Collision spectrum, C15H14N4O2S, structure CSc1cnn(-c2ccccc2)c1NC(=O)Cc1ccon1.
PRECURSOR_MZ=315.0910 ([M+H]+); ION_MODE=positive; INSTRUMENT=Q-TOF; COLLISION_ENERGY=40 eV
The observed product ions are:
MEDIUM (5-30%): 206.0755 [C10H12N3S+], 191.0521, 162.0258, 158.0719 [C9H8N3+], 158.0477, 157.0641, 157.0403, 156.0561 [C9H6N3+], 142.0528 [C9H6N2+], 82.0301 [C4H4NO+] | LARGE (>30%): 232.0549 [C11H10N3OS+], 217.0309, 185.0591, 159.0796, 132.0687, 131.0611
CCS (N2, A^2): 169.0
